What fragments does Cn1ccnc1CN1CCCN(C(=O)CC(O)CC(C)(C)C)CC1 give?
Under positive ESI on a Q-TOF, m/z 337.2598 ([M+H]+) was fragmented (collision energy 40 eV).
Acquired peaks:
              m/z RelativeIntensity
-----------------------------------
          95.0605               100
         112.0760                16
         113.1078                15
         115.1234                32
         168.1390                 4
         182.1541                 3
         194.1542                 4
         195.1606                 2
         200.1652                 3
         212.1652                22
         255.2081                 5
